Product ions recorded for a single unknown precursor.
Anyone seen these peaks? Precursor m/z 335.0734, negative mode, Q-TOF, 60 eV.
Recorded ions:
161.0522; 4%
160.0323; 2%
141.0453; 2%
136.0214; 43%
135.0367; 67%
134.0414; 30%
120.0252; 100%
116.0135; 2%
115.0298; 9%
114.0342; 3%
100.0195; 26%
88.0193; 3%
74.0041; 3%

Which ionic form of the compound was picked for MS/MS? [M-H]-
Mass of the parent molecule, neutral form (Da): 336.0805
MS2 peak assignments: 120.0252 C7H3FN-; 100.0195 C7H2N-
Which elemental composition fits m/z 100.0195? C7H2N-
State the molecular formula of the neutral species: C13H13FN6O2S
Rings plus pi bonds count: 10
functional_groups: nitrile; sulfonamide; benzene ring; aryl fluoride
Write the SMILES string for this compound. N#Cc1ccc(S(=O)(=O)NC2CCc3nnnn3CC2)cc1F
